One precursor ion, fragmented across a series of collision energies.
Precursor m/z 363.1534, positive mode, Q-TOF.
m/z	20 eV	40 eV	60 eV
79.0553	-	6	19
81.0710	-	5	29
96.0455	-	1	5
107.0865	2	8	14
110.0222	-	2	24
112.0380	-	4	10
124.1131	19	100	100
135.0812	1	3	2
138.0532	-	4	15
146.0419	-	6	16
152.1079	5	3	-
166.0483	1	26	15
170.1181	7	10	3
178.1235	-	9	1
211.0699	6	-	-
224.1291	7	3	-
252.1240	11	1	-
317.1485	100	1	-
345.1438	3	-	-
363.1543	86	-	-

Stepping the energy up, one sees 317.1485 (C15H20F3N2O2+) lose its lead to 124.1131 (C8H14N+).
adduct: [M+H]+
fragments: 317.1485 C15H20F3N2O2+; 252.1240 C13H18NO4+; 170.1181 C9H16NO2+; 166.0483 C6H7F3NO+; 138.0532 C5H7F3N+; 124.1131 C8H14N+; 112.0380 C3H5F3N+; 110.0222 C3H3F3N+
formula: C16H21F3N2O4
smiles: O=C(O)C1CC2CCCCC2N1C(=O)C1CC(=O)N(CC(F)(F)F)C1
name: 1-[5-oxo-1-(2,2,2-trifluoroethyl)pyrrolidine-3-carbonyl]-octahydro-1H-indole-2-carboxylic acid
